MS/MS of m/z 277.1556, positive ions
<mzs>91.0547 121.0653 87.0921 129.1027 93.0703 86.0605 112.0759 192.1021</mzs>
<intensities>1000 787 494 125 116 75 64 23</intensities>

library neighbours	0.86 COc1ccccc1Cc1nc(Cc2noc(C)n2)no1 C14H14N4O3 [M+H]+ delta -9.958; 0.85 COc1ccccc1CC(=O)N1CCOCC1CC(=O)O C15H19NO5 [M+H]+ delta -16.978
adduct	[M+H]+
formula	C15H20N2O3
diagnostic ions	91.0547 = benzyl/tropylium
smiles	COc1ccccc1CC(=O)N1CCN(C(C)=O)CC1
instrument	Bruker timsTOF Pro 2
collision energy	40 eV
ccs	164.0
